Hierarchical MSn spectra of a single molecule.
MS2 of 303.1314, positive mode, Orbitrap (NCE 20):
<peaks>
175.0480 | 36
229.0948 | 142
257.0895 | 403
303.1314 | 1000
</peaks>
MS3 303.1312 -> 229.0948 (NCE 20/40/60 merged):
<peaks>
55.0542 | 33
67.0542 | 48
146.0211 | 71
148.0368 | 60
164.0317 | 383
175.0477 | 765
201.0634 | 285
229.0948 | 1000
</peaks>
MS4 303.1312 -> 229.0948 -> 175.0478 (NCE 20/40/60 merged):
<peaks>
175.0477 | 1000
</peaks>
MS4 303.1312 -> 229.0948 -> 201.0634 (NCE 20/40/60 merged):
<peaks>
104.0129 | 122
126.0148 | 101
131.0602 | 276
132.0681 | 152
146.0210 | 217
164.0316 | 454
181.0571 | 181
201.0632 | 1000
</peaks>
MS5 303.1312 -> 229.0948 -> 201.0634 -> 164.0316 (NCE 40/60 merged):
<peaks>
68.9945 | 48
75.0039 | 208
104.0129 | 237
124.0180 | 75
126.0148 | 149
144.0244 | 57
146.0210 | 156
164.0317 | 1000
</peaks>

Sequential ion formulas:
C14H18F3N2O2+ -(C3H6O2)-> C11H12F3N2+ -(C4H6)-> C7H6F3N2+
C14H18F3N2O2+ -(C3H6O2)-> C11H12F3N2+ -(C2H4)-> C9H8F3N2+ -(FH4N)-> C9H4F2N+
Ion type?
[M+H]+
What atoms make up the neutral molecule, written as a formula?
C14H17F3N2O2
Structural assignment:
c1nc(N2CCC(C(=O)OCC)CC2)ccc1C(F)(F)F
